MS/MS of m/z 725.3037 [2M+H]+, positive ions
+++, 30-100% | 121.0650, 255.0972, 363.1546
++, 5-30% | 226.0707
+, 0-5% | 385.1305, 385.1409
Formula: C18H22N2O6
Fragments: 363.1546 C18H23N2O6+; 255.0972 C11H15N2O5+; 226.0707 C10H12NO5+; 121.0650 C8H9O+
Diagnostic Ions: 121.0650 = methoxybenzyl
Groups: carboxylic acid; amide; lactam; methoxy; benzene ring; morpholine
Smiles: COc1ccc(CN2CC(C(=O)N3CCOC(C(=O)O)C3)CC2=O)cc1
Instrument: Bruker timsTOF Pro 2
Collision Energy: stepped 20/40/60 eV
Ccs: 255.8
